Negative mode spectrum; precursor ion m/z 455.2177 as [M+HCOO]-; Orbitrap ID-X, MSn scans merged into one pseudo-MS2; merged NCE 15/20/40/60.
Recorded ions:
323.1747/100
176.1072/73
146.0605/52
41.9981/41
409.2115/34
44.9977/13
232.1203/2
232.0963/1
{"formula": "C24H30N2O4", "smiles": "O(C)C(=O)CCNC(=O)C(Cc1ccccc1)NC(=O)c1ccc(C(C)(C)C)cc1"}
